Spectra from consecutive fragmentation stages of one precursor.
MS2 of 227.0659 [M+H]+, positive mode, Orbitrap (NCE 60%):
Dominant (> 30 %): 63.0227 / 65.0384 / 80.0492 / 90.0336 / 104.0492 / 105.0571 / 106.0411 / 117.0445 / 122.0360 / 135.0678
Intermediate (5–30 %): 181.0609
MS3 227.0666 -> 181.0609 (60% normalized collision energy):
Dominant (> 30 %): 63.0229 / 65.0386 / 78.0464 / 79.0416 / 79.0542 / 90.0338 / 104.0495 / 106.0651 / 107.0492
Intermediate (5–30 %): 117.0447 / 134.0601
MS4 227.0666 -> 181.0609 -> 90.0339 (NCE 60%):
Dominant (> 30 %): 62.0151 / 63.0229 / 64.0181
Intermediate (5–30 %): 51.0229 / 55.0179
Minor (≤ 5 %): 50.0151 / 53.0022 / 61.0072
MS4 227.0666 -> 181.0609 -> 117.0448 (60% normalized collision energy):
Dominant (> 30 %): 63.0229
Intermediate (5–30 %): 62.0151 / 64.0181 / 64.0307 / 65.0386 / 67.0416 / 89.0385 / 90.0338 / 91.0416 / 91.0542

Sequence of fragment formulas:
C9H11N2O5+ -(CH2O2)-> C8H9N2O3+ -(C2H5NO3)-> C6H4N+
C9H11N2O5+ -(CH2O2)-> C8H9N2O3+ -(CH4O3)-> C7H5N2+
1. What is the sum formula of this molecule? C9H10N2O5
2. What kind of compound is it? Organic acids and derivatives > Carboxylic acids and derivatives > Amino acids, peptides, and analogues
3. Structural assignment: NC(Cc1ccc(O)c([N+](=O)[O-])c1)C(=O)O
4. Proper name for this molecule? 3-Nitro-L-tyrosine
